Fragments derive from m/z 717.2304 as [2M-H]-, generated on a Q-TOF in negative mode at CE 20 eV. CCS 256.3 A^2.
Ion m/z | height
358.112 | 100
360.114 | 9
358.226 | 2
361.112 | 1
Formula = C19H21NO4S
Precursor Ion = C38H41N2O8S2-
Fragments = 358.112 C19H20NO4S-
